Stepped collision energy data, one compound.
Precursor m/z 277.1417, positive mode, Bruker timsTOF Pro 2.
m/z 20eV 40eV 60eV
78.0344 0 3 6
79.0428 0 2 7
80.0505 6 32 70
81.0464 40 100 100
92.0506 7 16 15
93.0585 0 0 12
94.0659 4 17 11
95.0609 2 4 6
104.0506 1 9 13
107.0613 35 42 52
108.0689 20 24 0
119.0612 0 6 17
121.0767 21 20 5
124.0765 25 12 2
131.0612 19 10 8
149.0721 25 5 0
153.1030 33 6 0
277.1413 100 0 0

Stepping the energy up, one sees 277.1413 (C12H17N6O2+) lose its lead to 81.0464 (C4H5N2+).
ADDUCT	[M+H]+
FRAGMENTS	149.0721 C8H9N2O+, 124.0765 C7H10NO+, 108.0689 C6H8N2+, 107.0613 C6H7N2+, 94.0659 C6H8N+, 93.0585 C6H7N+, 92.0506 C6H6N+, 81.0464 C4H5N2+
FORMULA	C12H16N6O2
SMILES	COC1CN(C(=O)Cn2cccn2)CC1c1c[nH]nn1
